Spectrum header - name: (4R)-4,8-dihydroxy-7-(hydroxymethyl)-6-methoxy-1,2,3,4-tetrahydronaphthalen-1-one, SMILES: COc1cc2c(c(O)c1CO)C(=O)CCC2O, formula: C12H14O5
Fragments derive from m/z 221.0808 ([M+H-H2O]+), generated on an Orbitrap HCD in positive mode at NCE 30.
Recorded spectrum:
117.0698 23
121.0652 3
133.0649 4
135.0806 3
145.0649 100
147.0804 5
161.0597 12
163.0753 15
173.0601 74
175.0760 5
189.0547 22
191.0704 41
203.0706 18
221.0812 74
